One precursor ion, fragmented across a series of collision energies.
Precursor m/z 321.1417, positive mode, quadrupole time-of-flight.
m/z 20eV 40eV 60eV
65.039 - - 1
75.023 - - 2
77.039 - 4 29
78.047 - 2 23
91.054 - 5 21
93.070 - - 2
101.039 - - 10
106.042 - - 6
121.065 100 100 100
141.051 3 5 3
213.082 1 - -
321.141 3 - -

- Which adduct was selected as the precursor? [M+H]+
- Write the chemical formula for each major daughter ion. 121.065 C8H9O+; 91.054 C7H7+; 78.047 C6H6+; 77.039 C6H5+
- Which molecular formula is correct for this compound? C17H18F2N2O2
- Structure, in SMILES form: O(C)c1ccc(CNC(=O)NC(C)c2ccc(F)cc2F)cc1
